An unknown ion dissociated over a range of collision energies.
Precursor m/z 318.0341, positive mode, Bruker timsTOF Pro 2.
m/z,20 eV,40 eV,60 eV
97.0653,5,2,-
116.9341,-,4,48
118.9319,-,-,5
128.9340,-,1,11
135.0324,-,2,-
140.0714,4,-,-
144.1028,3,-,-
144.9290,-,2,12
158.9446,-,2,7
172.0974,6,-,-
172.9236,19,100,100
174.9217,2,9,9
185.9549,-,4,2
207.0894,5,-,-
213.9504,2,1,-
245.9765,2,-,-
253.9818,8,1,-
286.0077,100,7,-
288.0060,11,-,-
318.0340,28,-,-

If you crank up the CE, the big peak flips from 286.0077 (C11H13BrNO3+) to 172.9236 (C5H2BrO2+).
Adduct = [M+H]+
Formula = C12H16BrNO4
Smiles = COCC1CC(OC)CN1C(=O)c1occc1Br
